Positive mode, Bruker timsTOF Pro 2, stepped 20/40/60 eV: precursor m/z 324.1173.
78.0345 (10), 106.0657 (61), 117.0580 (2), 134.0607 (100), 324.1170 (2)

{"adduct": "[M+H]+", "formula": "C18H17N3OS", "smiles": "c1ccc(CCC(=O)Nc2cccc(-c3nc(C)cs3)c2)nc1"}
